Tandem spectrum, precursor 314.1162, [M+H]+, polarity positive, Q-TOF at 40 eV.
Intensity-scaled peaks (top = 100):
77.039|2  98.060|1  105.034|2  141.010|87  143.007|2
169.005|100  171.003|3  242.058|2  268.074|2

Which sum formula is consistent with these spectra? C15H20ClNO4. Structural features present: carboxylic acid; tertiary amine; benzene ring; morpholine; aryl chloride. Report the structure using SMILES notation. CCOCC1CN(Cc2ccc(C(=O)O)c(Cl)c2)CCO1.
